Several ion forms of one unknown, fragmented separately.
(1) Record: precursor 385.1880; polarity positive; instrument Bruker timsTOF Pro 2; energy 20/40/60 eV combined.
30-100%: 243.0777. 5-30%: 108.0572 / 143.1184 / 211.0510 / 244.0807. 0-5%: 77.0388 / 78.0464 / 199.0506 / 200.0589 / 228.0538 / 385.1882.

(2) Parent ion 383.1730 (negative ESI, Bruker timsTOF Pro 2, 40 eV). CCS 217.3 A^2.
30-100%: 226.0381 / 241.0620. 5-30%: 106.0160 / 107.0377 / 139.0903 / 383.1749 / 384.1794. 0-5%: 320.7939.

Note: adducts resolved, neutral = 384.1807 from 385.1880 as [M+H]+; 384.1803 from 383.1730 as [M-H]-.
FORMULA	C20H24N4O4
FRAGMENTS	from the [M+H]+ precursor, 243.0777 C13H11N2O3+; 211.0510 C12H7N2O2+; 143.1184 C7H15N2O+; 108.0572 C5H6N3+
SMILES	COc1ccc(Oc2ccc(NC(=O)N3CCN4CCOCC4C3)cn2)cc1
